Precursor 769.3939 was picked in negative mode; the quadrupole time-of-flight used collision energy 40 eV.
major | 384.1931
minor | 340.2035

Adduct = [2M-H]-
Neutral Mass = 385.2002
Formula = C21H27N3O4
Fragments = 384.1931 C21H26N3O4-
Groups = carboxylic acid, amide, benzene ring, pyrazole
Smiles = Cc1nn(-c2ccc(C(=O)NC(C)C3CCCO3)cc2)c(C)c1CCC(=O)O
Name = 3-[3,5-dimethyl-1-(4-{[1-(oxolan-2-yl)ethyl]carbamoyl}phenyl)-1H-pyrazol-4-yl]propanoic acid
